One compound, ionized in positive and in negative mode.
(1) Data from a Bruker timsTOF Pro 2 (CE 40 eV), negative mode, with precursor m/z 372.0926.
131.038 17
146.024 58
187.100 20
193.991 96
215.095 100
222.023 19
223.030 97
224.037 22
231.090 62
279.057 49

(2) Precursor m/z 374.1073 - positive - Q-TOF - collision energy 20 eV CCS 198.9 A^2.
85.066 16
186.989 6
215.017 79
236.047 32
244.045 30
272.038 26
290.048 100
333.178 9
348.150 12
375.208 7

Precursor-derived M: 373.0999 from 372.0926 as [M-H]-; 373.1000 from 374.1073 as [M+H]+.
FORMULA	C16H20FNO6S
FRAGMENTS	from the [M-H]- precursor, 279.057 C13H13NO4S-, 222.023 C10H8NO3S-, 131.038 C8H5NO-
SMILES	CCS(=O)(=O)c1ccc(F)c(C(=O)N(CC(=O)O)C2CCOCC2)c1
